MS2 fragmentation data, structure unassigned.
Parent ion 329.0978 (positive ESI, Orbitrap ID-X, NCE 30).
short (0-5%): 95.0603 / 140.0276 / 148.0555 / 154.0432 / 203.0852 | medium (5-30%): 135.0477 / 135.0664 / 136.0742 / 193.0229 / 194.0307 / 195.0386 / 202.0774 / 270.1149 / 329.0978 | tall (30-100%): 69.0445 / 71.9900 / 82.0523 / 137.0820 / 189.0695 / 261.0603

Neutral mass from [M+H]+: 329.0978 - 1.0073 = 328.0905 Da.
Exam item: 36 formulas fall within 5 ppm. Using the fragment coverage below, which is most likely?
C8H21N6O2PS2 +0.1 ppm, 98%
C15H13FN6S -0.4 ppm, 100%
C12H14F2N6OS -3.8 ppm, 99%
C15H13FN6S was retained as the molecular formula: -0.4 ppm, RDBE 12, best fragment agreement.
Main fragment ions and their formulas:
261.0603 C12H10FN4S+, loss of C3H4N2
82.0523 C4H6N2+, loss of C11H8FN4S
69.0445 C3H5N2+, loss of C12H9FN4S
ID: Fc1ccc(-c2cn3nc(NCCn4ccnc4)sc3n2)cc1  FORMULA: C15H13FN6S
